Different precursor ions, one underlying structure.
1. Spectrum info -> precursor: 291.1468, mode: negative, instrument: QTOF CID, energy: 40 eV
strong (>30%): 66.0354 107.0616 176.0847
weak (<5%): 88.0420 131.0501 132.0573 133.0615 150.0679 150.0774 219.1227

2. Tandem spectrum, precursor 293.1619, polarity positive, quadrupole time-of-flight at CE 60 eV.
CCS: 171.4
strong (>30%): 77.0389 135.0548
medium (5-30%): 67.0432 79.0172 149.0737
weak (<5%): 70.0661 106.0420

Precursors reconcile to 292.1541 from 291.1468 as [M-H]-; 292.1546 from 293.1619 as [M+H]+.
1. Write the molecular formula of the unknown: C14H20N4O3
2. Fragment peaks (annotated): from the [M+H]+ precursor, 135.0548 C7H7N2O+, 106.0420 C5H4N3+, 79.0172 C5H3O+, 70.0661 C4H8N+, 67.0432 C4H5N+
3. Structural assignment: COCC(=O)N1CCN(C(=O)c2cc(C3CC3)[nH]n2)CC1
